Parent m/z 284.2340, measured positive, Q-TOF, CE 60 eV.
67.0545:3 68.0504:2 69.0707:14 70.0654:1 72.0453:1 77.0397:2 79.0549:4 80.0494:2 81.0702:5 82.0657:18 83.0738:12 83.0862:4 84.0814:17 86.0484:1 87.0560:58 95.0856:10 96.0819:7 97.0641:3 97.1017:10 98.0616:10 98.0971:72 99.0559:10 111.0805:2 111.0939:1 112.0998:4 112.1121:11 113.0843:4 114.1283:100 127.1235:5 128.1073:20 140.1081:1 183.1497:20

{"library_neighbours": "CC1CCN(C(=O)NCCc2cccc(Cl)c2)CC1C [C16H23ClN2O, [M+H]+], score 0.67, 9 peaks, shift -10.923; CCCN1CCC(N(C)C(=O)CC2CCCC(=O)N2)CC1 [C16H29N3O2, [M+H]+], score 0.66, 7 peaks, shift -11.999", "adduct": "[M+H]+", "neutral_mass": "283.2260", "formula": "C15H29N3O2", "smiles": "CC1CCN(C(=O)NCCNC(=O)C(C)(C)C)CC1C"}
